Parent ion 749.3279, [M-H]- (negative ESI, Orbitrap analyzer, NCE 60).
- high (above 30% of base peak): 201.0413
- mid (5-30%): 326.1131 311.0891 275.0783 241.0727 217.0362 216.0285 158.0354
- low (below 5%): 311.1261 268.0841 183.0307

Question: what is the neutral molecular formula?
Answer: C37H42N12O6
Question: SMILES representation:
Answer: CCn1nc(C)cc1C(=O)Nc1nc2cc(C(N)=O)ccc2n1CC=CCn1c(NC(=O)c2cc(C)nn2CC)nc2cc(C(N)=O)cc(OCCCO)c21
Question: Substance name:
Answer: STING agonist-3
